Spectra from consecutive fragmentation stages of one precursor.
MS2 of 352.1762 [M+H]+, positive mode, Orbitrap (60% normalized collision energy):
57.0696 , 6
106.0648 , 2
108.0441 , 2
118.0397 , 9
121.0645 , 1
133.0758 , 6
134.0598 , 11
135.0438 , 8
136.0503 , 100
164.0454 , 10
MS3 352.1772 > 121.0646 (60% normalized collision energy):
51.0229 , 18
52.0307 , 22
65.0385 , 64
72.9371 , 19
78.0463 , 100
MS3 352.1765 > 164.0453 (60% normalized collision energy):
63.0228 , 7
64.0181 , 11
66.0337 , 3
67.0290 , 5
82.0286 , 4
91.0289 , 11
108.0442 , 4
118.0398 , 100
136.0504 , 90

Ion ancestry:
C19H22N5O2+ -(C11H13N5O)-> C8H9O+
- Formula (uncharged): C19H21N5O2
- Give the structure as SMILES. Cc1cc(C(=O)NCC(C)C)ccc1NC(=O)c1ccc2[nH]ncc2n1
